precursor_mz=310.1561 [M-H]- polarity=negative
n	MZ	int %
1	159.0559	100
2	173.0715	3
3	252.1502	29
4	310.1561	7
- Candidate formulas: C18H21N3O2 (0.0 ppm), C10H25N5O4S (+2.1 ppm), C12H27Cl2N5 (-3.1 ppm), C10H26ClN7S (-8.1 ppm); 26 CHNOPSFCl formulas within 10 ppm
- Molecular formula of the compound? C18H21N3O2
- Assigned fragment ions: 252.1502 C16H18N3-, 173.0715 C10H9N2O-, 159.0559 C9H7N2O-
- What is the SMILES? O=C(COc1cccc(-n2ccnc2)c1)NC(C1CC1)C1CC1
- Instrument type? Bruker timsTOF Pro 2
- Collision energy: 20 eV
- Collision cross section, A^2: 177.2
